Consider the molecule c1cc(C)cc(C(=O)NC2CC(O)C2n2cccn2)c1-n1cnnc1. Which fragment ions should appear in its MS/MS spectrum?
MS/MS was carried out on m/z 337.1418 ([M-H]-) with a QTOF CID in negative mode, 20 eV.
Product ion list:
mz:131.0615 ab:29, mz:174.0678 ab:16 <C9H8N3O->, mz:201.0782 ab:22 <C10H9N4O->, mz:212.0709 ab:19, mz:227.0941 ab:34 <C12H11N4O->, mz:310.1316 ab:18 <C16H16N5O2->, mz:319.1320 ab:66 <C17H15N6O->, mz:337.1422 ab:100 <C17H17N6O2->
Collision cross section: 180.3
